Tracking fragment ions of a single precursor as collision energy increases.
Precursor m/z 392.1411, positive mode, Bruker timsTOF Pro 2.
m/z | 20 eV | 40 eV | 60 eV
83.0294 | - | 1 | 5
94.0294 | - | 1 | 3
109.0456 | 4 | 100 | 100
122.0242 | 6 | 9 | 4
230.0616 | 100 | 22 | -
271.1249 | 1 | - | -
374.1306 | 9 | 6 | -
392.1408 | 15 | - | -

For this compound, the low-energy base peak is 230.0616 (C13H9FNO2+) and the high-energy base peak is 109.0456 (C7H6F+).
- What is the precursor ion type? [M+H]+
- So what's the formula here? C22H18FN3O3
- Structure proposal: O=C1CCc2ccc(NC(=O)c3cccnc3OCc3ccccc3F)cc2N1
